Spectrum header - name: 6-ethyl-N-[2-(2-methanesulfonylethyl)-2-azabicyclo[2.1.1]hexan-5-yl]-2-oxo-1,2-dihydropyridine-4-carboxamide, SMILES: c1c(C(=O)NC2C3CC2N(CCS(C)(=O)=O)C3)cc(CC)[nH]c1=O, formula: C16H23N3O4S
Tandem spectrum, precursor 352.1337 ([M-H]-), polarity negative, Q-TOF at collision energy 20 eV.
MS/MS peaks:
strong (>30%): 246.1248 [C13H16N3O2-]
medium (5-30%): 93.0020 [C2H5O2S-] 165.0663 [C8H9N2O2-] 203.0823 [C11H11N2O2-] 352.1377
weak (<5%): 191.0789 191.0844 [C7H15N2O2S-]
